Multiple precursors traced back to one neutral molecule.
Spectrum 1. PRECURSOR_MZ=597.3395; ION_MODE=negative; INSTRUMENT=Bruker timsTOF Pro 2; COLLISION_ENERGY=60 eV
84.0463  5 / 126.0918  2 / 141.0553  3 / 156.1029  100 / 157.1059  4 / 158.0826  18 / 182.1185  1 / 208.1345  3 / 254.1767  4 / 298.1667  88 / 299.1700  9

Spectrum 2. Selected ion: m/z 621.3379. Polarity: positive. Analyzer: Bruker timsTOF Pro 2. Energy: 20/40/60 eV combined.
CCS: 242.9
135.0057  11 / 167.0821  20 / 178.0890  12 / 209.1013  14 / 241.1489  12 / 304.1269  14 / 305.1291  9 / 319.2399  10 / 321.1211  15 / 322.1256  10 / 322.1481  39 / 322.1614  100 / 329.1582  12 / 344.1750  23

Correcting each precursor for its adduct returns 299.1734 from 597.3395 as [2M-H]-, 299.1743 from 621.3379 as [2M+Na]+.
1. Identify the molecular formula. C15H25NO5
2. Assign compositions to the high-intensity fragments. from the [2M-H]- precursor, 298.1667 C15H24NO5-, 254.1767 C14H24NO3-, 158.0826 C7H12NO3-, 156.1029 C8H14NO2-, 84.0463 C4H6NO-
3. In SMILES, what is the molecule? CC(C)C1OCCC1C(=O)NC1(CC(=O)O)CCOCC1
